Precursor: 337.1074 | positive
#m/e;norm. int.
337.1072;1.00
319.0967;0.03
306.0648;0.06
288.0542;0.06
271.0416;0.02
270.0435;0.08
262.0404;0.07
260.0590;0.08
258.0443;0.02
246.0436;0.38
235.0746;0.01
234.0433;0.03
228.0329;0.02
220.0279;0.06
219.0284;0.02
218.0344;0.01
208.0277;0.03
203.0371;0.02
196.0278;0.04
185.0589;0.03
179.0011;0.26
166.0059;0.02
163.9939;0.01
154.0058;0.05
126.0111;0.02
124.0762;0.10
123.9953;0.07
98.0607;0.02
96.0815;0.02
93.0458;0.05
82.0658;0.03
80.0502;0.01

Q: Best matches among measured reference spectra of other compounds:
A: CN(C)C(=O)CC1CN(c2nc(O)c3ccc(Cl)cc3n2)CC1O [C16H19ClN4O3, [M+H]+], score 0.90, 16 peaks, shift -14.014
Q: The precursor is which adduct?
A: [M+H]+
Q: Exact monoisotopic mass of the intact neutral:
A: 336.0989
Q: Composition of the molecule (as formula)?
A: C15H17ClN4O3
Q: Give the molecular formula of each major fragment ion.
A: 306.0648 C14H13ClN3O3+; 270.0435 C14H9ClN3O+; 262.0404 C12H9ClN3O2+; 260.0590 C13H11ClN3O+; 246.0436 C12H9ClN3O+; 220.0279 C10H7ClN3O+; 179.0011 C8H4ClN2O+; 124.0762 C7H10NO+
Q: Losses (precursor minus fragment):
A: CH5N (methylamine) to 306.0648
Q: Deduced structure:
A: CNC(=O)CC1CN(c2nc(O)c3ccc(Cl)cc3n2)CC1O
Q: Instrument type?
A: Bruker timsTOF Pro 2
Q: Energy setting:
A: stepped 20/40/60 eV
